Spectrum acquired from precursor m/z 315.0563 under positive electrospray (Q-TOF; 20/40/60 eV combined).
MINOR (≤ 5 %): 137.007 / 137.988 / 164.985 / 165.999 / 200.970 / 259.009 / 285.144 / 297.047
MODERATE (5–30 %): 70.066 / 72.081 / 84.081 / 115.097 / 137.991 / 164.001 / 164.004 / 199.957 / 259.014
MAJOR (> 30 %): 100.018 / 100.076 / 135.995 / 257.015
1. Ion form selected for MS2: [M+H]+
2. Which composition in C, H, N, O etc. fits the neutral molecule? C13H15ClN2O3S
3. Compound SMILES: CC1CN(S(=O)(=O)c2ccc(C#N)c(Cl)c2)C(C)CO1
